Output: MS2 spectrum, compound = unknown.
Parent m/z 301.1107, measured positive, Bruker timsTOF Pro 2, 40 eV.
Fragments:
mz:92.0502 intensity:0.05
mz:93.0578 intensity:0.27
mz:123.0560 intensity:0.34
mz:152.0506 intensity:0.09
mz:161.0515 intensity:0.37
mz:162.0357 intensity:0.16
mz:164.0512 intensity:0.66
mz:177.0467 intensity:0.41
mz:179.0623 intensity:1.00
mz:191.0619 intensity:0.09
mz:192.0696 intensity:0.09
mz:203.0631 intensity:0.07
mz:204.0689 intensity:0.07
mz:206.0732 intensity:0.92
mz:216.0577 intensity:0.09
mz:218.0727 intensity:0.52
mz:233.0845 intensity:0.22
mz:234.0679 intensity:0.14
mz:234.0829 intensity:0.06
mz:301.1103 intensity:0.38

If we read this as [M+H]+, the neutral should be 301.1107 - 1.0073 = 300.1034 Da.
Against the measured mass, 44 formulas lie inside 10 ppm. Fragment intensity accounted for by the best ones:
C13H18FN2O3P -1.6 ppm, 98%
C16H17N2O2P +2.2 ppm, 99%
C15H13FN4O2 +3.9 ppm, 99%
C10H14ClFN8 +6.7 ppm, 98%
C8H10F2N10O +9.0 ppm, 99%
Explained-intensity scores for C15H13FN4O2 and C16H17N2O2P are indistinguishable; the molecular formula is C15H13FN4O2 (+3.9 ppm, RDBE 11).
Peak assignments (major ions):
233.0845 C11H10FN4O+, loss of C4H4O
192.0696 C10H9FN2O+, loss of C5H5N2O
191.0619 C10H8FN2O+, loss of C5H6N2O
179.0623 C9H8FN2O+, loss of C6H6N2O
177.0467 C9H6FN2O+, loss of C6H8N2O
162.0357 C9H5FNO+, loss of C6H9N3O
161.0515 C9H6FN2+, loss of C6H8N2O2
The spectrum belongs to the C15H13FN4O2 compound n1cn(Cc2noc(C3CC3)n2)c(=O)c2cc(C)c(F)cc12.
